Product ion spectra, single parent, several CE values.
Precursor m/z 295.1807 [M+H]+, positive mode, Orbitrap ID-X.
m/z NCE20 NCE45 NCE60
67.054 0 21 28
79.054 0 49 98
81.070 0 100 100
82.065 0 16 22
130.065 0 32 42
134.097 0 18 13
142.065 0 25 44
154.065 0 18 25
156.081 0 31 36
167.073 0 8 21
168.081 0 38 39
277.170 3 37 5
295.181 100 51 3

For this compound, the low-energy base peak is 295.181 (C19H23N2O+) and the high-energy base peak is 81.070 (C6H9+).
fragments	277.170 C19H21N2+; 168.081 C12H10N+; 167.073 C12H9N+; 156.081 C11H10N+; 154.065 C11H8N+; 142.065 C10H8N+; 134.097 C9H12N+; 130.065 C9H8N+
formula	C19H22N2O
class	Alkaloids and derivatives > Cinchona alkaloids
np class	Alkaloids / Tryptophan alkaloids
smiles	C=CC1CN2CCC1CC2C(O)c1ccnc2ccccc12
